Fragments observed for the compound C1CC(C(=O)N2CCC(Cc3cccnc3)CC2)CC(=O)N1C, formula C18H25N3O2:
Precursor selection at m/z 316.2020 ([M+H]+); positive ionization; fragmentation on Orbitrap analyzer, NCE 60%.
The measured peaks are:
DOMINANT (>30%): 44.0493 [C2H6N+]; 55.0540 [C4H7+]; 84.0804 [C5H10N+]; 94.0648 [C6H8N+]; 112.0753 [C6H10NO+]; 134.0961 [C9H12N+]; 140.0703 [C7H10NO2+]; 177.1384 [C11H17N2+]
INTERMEDIATE (5-30%): 55.0176 [C3H3O+]; 80.0492 [C5H6N+]; 82.0648 [C5H8N+]; 96.0440 [C5H6NO+]; 96.0804 [C6H10N+]; 118.0648 [C8H8N+]; 122.0596 [C7H8NO+]; 122.0959 [C8H12N+]; 148.1122 [C10H14N+]; 160.1117 [C11H14N+]
MINOR (<5%): 146.0954 [C10H12N+]; 205.1443
